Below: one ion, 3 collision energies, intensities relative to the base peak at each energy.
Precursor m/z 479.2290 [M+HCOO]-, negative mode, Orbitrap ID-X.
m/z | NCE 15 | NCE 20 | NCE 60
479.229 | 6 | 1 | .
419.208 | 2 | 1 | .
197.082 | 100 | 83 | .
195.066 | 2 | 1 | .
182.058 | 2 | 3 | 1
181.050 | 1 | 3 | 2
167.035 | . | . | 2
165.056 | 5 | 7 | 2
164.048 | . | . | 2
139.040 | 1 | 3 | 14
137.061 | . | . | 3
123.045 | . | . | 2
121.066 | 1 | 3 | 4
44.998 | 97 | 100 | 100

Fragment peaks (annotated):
197.082 C10H13O4-, 139.040 C7H7O3-
Best-fit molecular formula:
C24H34O7
Biosynthetic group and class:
Polyketides / Linear polyketides / Open-chain polyketides
Structure, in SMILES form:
COc1c(C)c(C(C)(O)C(O)C(C)=CC(C)=CC2(C)OC(C)C3(C)OC23)oc(=O)c1C
Substance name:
Verrucosidinol
